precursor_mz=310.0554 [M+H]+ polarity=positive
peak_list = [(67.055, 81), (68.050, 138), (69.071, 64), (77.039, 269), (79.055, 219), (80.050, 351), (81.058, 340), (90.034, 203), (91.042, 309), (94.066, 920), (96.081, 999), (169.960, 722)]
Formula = C13H16BrN3O
Precursor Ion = C13H17BrN3O+
Fragments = 169.960 C6H5BrN+; 96.081 C6H10N+; 94.066 C6H8N+; 91.042 C6H5N+; 81.058 C5H7N+; 80.050 C5H6N+; 79.055 C6H7+; 77.039 C6H5+
Groups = amide; secondary amine; pyridine; pyrrolidine; aryl bromide
Smiles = O=C(NCc1ncccc1Br)C12CCC1CNC2
Name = rac-(1R,5R)-N-[(3-bromopyridin-2-yl)methyl]-3-azabicyclo[3.2.0]heptane-1-carboxamide
Instrument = Bruker timsTOF Pro 2
Collision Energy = 60 eV
Ccs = 168.2
